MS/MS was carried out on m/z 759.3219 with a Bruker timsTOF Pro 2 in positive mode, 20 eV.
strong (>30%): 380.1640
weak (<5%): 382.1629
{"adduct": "[2M+H]+", "formula": "C18H25N3O4S", "fragments": "380.1640 C18H26N3O4S+"}
